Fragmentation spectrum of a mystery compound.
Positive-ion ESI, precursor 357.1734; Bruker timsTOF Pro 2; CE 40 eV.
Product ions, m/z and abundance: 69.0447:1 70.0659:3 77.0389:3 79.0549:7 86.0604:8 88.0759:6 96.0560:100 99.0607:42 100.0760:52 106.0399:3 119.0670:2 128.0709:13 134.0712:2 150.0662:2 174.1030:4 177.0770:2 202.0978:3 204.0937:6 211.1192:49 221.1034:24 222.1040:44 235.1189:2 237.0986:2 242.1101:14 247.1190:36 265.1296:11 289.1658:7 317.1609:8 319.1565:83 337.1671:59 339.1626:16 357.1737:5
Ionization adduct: [M+H]+. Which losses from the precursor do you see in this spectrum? FH (hydrogen fluoride) to 337.1671. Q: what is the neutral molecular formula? C16H22F2N4O3. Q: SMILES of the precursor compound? O1CCN(C(=O)Cn2ccc(NC(=O)C3CCC(F)(F)CC3)n2)CC1. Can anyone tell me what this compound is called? 4,4-difluoro-N-{1-[2-(morpholin-4-yl)-2-oxoethyl]-1H-pyrazol-3-yl}cyclohexane-1-carboxamide.
